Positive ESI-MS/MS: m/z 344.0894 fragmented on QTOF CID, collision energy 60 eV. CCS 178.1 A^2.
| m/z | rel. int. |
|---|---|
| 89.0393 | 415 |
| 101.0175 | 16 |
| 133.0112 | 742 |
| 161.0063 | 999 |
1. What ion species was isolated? [M+H]+
2. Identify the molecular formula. C17H17N3OS2
3. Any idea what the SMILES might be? O=C(c1cc2ccccc2s1)N1CCC(Nc2nccs2)CC1
